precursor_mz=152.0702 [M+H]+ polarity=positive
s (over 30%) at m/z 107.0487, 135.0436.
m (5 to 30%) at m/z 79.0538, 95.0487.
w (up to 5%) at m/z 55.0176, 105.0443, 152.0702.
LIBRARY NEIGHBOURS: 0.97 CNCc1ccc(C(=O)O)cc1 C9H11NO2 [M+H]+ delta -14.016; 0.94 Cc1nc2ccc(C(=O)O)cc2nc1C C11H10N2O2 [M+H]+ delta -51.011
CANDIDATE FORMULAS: C8H9NO2 (-2.7 ppm), C3H10ClN5 (+3.0 ppm)
FORMULA: C8H9NO2
FRAGMENTS: 135.0436 C8H7O2+, 107.0487 C7H7O+, 95.0487 C6H7O+
NEUTRAL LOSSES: H3N (ammonia) to 135.0436
CLASS: Benzenoids > Benzene and substituted derivatives > Benzoic acids and derivatives
SMILES: NCc1ccc(C(=O)O)cc1
NAME: 4-(Aminomethyl)benzoic acid
INSTRUMENT: Orbitrap ID-X
COLLISION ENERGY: NCE 15/20/60 merged
